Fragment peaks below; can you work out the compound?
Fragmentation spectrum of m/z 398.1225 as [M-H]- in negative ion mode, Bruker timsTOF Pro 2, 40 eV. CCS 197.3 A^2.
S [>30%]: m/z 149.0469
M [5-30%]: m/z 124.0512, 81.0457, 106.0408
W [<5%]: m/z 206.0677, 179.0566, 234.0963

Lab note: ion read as [M-H]-, so M = 398.1225 + 1.0073 = 399.1298 Da.
Accurate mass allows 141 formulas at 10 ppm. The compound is C17H17N7O5 (+1.7 ppm, 13 rings plus double bonds).
Sub-formulas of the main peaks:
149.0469 C6H5N4O-, loss of C11H11N3O4
124.0512 C5H6N3O-, loss of C12H10N4O4
106.0408 C5H4N3-, loss of C12H12N4O5
81.0457 C4H5N2-, loss of C13H11N5O5
Bond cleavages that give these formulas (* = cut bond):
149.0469 *c1noc(-c2cnn(C)c2)n1
81.0457 *c1cnn(C)c1
This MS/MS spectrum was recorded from Cn1cc(-c2nc(C3COCCN3C(=O)Nc3cccc([N+](=O)[O-])c3)no2)cn1, which has the formula C17H17N7O5.
